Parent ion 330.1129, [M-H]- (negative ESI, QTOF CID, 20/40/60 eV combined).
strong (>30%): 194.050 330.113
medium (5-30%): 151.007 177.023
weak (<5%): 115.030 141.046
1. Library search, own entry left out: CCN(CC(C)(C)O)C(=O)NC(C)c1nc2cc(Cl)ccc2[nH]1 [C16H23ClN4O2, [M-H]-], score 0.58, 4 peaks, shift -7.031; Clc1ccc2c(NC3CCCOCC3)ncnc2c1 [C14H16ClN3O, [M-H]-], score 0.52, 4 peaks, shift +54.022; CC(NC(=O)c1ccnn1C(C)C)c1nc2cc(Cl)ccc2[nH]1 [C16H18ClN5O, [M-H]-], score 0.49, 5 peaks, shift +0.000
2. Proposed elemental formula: C16H18ClN5O
3. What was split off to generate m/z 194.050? C7H8N2O
4. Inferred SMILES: n1c(C(C)NC(=O)Cc2c(C)n[nH]c2C)[nH]c2ccc(Cl)cc12
